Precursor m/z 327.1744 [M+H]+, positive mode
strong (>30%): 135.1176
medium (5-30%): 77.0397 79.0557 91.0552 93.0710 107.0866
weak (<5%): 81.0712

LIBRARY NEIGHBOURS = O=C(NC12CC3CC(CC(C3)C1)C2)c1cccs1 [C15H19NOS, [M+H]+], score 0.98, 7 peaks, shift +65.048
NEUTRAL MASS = 326.1664
CANDIDATE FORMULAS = C9H26N8OS2 (+0.1 ppm), C16H26N2O3S (+2.2 ppm), C21H23FO2 (-3.3 ppm), C13H24F2N2O5 (+5.5 ppm), C13H28Cl2N4O (+9.5 ppm); 37 CHNOPSFCl formulas within 10 ppm
FORMULA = C16H26N2O3S
SMILES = CS(=O)(=O)N1CCN(C(=O)C23CC4CC(CC(C4)C2)C3)CC1
INSTRUMENT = Bruker timsTOF Pro 2
COLLISION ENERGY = 60 eV
CCS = 174.1
